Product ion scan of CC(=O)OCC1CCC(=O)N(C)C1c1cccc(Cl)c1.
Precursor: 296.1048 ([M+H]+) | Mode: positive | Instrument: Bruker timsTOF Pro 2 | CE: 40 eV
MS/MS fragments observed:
Tall (above 30% of base peak): 163.0317 | Medium (5-30%): 128.0629, 125.0163, 154.0429, 142.0784, 151.0318, 127.0550, 144.0928, 177.0473 | Short (below 5%): 141.0702, 115.0550
